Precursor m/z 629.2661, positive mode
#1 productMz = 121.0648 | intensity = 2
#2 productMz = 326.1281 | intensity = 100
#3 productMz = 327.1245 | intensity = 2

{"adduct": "[2M+Na]+", "formula": "C16H18FN3O2", "fragments": "326.1281 C16H18FN3NaO2+", "smiles": "O=C(NCCC1CCOC1)c1c(F)cccc1-n1cccn1", "instrument": "Bruker timsTOF Pro 2", "collision_energy": "60 eV", "ccs": "233.5"}
